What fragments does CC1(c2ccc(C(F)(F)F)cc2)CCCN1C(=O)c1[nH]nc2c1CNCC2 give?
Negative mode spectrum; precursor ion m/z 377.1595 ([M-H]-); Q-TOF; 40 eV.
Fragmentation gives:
|m/z|intensità (%)|assegnazione|
|:---|:---|:---|
|93.047|15||
|122.072|11|C6H8N3-|
|122.074|6||
|165.078|100|C7H9N4O-|
|179.068|39|C11H9F2-|
|191.093|24|C9H11N4O-|
|199.068|4||
|199.074|22|C11H10F3-|
|377.160|10|C19H20F3N4O-|
CCS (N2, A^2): 193.0
